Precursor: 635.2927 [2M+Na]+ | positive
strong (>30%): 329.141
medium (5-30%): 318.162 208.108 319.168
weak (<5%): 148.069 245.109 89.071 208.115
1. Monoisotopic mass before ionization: 306.1514
2. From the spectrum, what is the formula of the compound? C15H22N4OS
3. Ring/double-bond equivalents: 7
4. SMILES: CCC(CC)n1nc(C(=O)N(C)Cc2cscn2)cc1C
5. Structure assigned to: N,5-dimethyl-1-(pentan-3-yl)-N-[(1,3-thiazol-4-yl)methyl]-1H-pyrazole-3-carboxamide
6. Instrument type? Bruker timsTOF Pro 2
7. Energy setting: 60 eV
8. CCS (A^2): 249.1
